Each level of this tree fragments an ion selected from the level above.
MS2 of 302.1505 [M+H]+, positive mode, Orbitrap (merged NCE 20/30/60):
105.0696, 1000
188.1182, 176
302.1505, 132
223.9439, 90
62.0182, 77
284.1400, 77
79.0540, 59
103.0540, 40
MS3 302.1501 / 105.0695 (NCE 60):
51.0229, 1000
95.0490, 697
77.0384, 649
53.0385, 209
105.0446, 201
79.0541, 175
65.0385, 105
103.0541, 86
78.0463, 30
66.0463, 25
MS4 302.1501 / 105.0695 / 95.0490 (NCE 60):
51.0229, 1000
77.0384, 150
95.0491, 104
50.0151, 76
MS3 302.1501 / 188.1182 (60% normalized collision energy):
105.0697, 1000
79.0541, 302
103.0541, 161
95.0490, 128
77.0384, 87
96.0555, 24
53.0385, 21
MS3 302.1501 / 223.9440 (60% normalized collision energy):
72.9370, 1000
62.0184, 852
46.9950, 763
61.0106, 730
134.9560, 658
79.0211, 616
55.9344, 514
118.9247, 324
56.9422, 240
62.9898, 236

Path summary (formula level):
C16H20N3O3+, minus C8H11N3O3 gives C8H9+
C16H20N3O3+, minus C5H6O3 gives C11H14N3+
Which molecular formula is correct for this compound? C16H19N3O3
Enter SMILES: Cc1ccccc1Cn1ccc(NC(=O)CCCC(=O)O)n1
